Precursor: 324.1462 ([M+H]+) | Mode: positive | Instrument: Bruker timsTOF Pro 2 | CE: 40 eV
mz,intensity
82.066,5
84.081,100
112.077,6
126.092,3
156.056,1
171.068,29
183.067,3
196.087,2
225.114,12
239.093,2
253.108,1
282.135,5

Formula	C17H17N5O2
Smiles	CC(=O)N1CCC(C)(c2nc(-c3ccc4nccnc4c3)no2)C1
